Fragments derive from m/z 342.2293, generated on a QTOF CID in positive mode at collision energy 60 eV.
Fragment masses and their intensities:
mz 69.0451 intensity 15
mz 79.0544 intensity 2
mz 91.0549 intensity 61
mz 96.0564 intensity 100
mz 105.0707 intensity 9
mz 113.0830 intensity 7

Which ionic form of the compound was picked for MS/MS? [M+H]+
What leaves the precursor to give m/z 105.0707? C11H19N5O
Formula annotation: C19H27N5O
Functional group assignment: urea; benzene ring
Annotated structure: C(=O)(NCc1ncn(C)n1)NC(CC1CCCCC1)c1ccccc1
